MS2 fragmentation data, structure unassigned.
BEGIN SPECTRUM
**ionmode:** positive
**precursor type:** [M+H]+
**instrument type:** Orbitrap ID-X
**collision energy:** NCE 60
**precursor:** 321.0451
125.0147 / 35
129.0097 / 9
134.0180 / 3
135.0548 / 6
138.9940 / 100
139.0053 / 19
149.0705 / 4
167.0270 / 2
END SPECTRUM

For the [M+H]+ case the neutral comes to 321.0451 - 1.0073 = 320.0378 Da.
Of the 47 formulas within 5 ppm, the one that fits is C15H13ClN2O2S (-2.5 ppm, RDBE 10).
MS2 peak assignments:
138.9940 C7H4ClO+, loss of C8H10N2OS
135.0548 C7H7N2O+, loss of C8H7ClOS
134.0180 C8H6S+, loss of C7H8ClN2O2
125.0147 C7H6Cl+, loss of C8H8N2O2S; chlorobenzyl
Putative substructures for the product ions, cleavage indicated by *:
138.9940 *C(=O)c1ccc(Cl)cc1
135.0548 *c1nc(=O)[nH]c2c1CCC2
Taken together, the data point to O=C(CSc1nc(=O)[nH]c2c1CCC2)c1ccc(Cl)cc1 (C15H13ClN2O2S).
